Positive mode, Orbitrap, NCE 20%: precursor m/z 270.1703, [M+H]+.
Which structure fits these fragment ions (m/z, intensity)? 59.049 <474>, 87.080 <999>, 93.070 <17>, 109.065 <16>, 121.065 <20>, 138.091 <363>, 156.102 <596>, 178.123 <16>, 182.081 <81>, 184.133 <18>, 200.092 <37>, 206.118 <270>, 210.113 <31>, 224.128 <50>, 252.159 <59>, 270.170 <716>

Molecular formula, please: C14H23NO4
Structure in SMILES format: CCOC(CC)C(=O)N1CCC2(CC1)CC2C(=O)O
